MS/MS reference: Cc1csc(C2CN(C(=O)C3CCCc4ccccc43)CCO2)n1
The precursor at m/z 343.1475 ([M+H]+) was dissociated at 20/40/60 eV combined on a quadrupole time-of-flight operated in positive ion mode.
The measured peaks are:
72.045:3[C3H6NO+] 91.055:26[C7H7+] 114.038:22[C5H8NS+] 115.055:3[C9H7+] 116.062:6[C9H8+] 129.070:5[C10H9+] 131.086:100[C10H11+] 185.075:32[C8H13N2OS+] 244.134:3[C15H18NO2+] 272.111:2 343.148:64[C19H23N2O2S+]
CCS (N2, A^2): 173.2
